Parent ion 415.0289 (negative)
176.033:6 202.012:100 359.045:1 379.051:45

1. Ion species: [M+Cl]-
2. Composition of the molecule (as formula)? C15H10F6N2O3
3. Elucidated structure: O=C(Nc1cc(C(F)(F)F)ccc1O)Nc1cc(C(F)(F)F)ccc1O
4. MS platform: Orbitrap ID-X
5. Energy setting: 20% (normalized)
